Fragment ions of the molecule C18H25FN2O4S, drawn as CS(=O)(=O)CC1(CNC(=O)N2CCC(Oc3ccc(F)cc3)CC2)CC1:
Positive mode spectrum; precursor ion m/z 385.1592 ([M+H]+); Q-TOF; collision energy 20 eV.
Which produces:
385.160 999 C18H26FN2O4S+
196.114 624 C11H15FNO+
222.093 409 C12H13FNO2+
147.048 86 C6H11O2S+
84.081 80 C5H10N+
273.127 67 C12H21N2O3S+
110.061 30 C6H8NO+
239.119 25 C12H16FN2O2+
